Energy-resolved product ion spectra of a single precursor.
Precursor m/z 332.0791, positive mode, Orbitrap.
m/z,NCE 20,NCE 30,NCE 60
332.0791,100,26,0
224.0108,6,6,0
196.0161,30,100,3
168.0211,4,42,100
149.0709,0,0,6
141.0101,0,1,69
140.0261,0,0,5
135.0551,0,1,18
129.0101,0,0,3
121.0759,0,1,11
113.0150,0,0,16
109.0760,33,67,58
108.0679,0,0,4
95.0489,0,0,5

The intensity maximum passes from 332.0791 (C16H15ClN3O3+) at low energy to 168.0211 (C8H7ClNO+) at high energy.
- Precursor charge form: [M+H]+
- Major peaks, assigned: 196.0161 C9H7ClNO2+; 168.0211 C8H7ClNO+; 141.0101 C7H6ClO+; 135.0551 C7H7N2O+; 121.0759 C7H9N2+; 113.0150 C6H6Cl+; 109.0760 C6H9N2+
- Molecular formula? C16H14ClN3O3
- SMILES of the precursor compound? Cc1ccncc1NC(=O)CN1C(=O)COc2ccc(Cl)cc21
